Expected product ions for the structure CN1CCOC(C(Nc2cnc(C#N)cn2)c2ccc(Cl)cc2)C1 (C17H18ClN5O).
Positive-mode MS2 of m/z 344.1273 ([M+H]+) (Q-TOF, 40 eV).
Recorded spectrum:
Low abundance (<5%) | 71.073 [C4H9N+] 84.045 [C4H6NO+] 133.052 137.016 [C8H6Cl+] 151.032 [C9H8Cl+]
Less abundant (5-30%) | 98.061 [C5H8NO+] 224.085 [C12H15ClNO+] 269.059 [C14H10ClN4+]
Abundant (>30%) | 99.068 125.016 [C7H6Cl+] 149.016 [C9H6Cl+]
